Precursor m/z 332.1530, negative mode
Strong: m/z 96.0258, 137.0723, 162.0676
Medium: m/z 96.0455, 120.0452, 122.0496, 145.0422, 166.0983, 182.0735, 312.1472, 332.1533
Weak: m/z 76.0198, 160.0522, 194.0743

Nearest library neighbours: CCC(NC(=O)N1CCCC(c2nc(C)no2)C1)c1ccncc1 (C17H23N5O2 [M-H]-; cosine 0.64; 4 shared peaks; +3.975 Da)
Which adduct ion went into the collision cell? [M-H]-
Which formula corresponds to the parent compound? C16H20FN5O2
What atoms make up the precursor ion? C16H19FN5O2-
Can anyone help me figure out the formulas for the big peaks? 162.0676 C8H8N3O-, 137.0723 C7H9N2O-, 96.0258 C5H3FN-
Predicted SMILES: Cc1noc(C2CCCN(C(=O)NC(C)c3ccncc3F)C2)n1
Instrument: Bruker timsTOF Pro 2
Which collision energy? stepped 20/40/60 eV
CCS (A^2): 182.5
